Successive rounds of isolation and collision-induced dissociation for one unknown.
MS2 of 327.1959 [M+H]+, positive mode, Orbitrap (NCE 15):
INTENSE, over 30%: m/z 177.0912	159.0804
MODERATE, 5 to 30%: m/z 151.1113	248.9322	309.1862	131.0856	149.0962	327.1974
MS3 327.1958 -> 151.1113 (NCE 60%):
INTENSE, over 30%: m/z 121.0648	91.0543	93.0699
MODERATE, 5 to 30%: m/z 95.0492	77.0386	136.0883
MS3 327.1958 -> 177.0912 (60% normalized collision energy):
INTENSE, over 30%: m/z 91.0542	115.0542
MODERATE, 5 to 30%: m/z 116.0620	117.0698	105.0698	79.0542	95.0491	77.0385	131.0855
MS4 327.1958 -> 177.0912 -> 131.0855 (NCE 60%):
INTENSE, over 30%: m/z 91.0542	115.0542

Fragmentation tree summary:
C21H27O3+ -(C11H12O2)-> C10H15O+
C21H27O3+ -(C10H14O)-> C11H13O2+ -(CH2O2)-> C10H11+
Anyone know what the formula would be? C21H26O3
What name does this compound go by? Acitretin
Structure, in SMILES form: c1(C)cc(OC)c(C)c(C)c1C=CC(C)=CC=CC(C)=CC(=O)O
